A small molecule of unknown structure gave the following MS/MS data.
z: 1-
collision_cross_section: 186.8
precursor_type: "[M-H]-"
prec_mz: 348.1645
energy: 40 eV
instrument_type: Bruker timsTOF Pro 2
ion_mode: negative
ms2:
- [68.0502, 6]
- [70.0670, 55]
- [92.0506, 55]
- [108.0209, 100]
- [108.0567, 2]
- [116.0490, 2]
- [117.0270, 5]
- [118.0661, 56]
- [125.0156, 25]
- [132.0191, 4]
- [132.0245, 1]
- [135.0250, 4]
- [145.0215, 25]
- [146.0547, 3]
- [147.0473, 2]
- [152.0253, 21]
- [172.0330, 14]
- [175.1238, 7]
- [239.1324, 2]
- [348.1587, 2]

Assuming [M-H]-, subtracting the adduct gives 348.1645 + 1.0073 = 349.1718 Da for the neutral.
39 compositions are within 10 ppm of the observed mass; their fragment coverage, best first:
C17H21F2N5O +1.0 ppm, 100%
C14H22F3N5O2 -2.2 ppm, 93%
C14H25F2N5OS -8.6 ppm, 93%
C19H27NO3S +1.8 ppm, 92%
C14H28ClN5OS +4.2 ppm, 91%
Record: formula C17H21F2N5O; mass accuracy +1.0 ppm; RDBE 9; chosen by fragment support.
Explained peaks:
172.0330 C6H4F2N3O-, loss of C11H16N2
118.0661 C8H8N-, loss of C9H12F2N4O
108.0209 C4H2N3O-, loss of C13H18F2N2
92.0506 C6H6N-, loss of C11H14F2N4O
70.0670 C4H8N-, loss of C13H12F2N4O
Conclusion: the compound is N1(c2ccccc2)CCCN(C(=O)Nc2cnn(CC(F)F)c2)CC1, formula C17H21F2N5O.
